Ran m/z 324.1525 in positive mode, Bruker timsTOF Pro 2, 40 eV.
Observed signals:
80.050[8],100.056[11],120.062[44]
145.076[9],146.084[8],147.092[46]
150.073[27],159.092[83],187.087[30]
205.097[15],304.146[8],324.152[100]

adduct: [M+H]+
formula: C16H19F2N3O2
smiles: CCc1nc2ccccc2n1CC(=O)N1CC(F)(F)CC1CO
